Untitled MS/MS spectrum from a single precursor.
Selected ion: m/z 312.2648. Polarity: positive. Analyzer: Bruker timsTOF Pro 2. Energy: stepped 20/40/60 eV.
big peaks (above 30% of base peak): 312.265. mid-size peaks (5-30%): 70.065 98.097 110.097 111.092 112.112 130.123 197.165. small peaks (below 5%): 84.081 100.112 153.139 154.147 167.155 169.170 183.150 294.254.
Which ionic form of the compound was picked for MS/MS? [M+H]+. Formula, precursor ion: C17H34N3O2+. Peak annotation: 130.123 C7H16NO+; 112.112 C7H14N+; 110.097 C7H12N+; 98.097 C6H12N+; 70.065 C4H8N+. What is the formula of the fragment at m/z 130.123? C7H16NO+. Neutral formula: C17H33N3O2. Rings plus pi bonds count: 3. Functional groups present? lactam; alcohol; tertiary amine. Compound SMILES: CC(C)N1CCCC(N2CCCN(CC(C)(C)O)CC2)C1=O.
